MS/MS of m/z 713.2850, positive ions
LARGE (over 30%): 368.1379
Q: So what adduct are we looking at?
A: [2M+Na]+
Q: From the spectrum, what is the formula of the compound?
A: C21H19N3O2
Q: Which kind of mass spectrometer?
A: Bruker timsTOF Pro 2
Q: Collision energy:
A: 40 eV
Q: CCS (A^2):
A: 263.7
